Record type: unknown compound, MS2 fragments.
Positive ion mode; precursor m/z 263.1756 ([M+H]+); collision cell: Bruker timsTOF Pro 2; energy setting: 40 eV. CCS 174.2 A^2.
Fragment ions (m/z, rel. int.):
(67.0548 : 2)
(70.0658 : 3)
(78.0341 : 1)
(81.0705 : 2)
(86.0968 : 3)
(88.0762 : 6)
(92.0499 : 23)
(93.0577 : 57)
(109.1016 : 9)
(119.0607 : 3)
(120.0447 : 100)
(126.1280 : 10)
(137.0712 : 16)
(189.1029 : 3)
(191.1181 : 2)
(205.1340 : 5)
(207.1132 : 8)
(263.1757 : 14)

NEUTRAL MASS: 262.1681
PRECURSOR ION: C15H23N2O2+
FRAGMENTS: 207.1132 C11H15N2O2+; 137.0712 C7H9N2O+; 126.1280 C8H16N+; 120.0447 C7H6NO+; 109.1016 C8H13+; 93.0577 C6H7N+; 92.0499 C6H6N+; 88.0762 C4H10NO+
FORMULA: C15H22N2O2
RDBE: 6
GROUPS: amide; pyridine
SMILES: O=C(Cc1cccnc1)NC1CC(C)(C)OC1(C)C
